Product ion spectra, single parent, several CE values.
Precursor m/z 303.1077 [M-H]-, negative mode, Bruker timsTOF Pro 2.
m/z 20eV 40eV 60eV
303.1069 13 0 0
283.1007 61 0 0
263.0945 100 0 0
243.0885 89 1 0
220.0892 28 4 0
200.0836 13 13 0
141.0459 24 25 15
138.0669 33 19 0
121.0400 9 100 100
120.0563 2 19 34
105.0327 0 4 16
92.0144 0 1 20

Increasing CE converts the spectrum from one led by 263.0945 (C12H12FN4O2-) to one led by 121.0400 (C6H5N2O-).
Q: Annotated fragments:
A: 283.1007 C12H13F2N4O2-; 263.0945 C12H12FN4O2-; 243.0885 C12H11N4O2-; 220.0892 C11H11FN3O-; 138.0669 C6H8N3O-; 121.0400 C6H5N2O-; 120.0563 C6H6N3-; 92.0144 C5H2NO-
Q: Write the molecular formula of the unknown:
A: C12H15F3N4O2
Q: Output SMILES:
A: CCc1cc(C(=O)N2CC(C(N)=O)C(C(F)(F)F)C2)[nH]n1
Q: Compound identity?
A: (3S,4S)-1-(3-ethyl-1H-pyrazole-5-carbonyl)-4-(trifluoromethyl)pyrrolidine-3-carboxamide
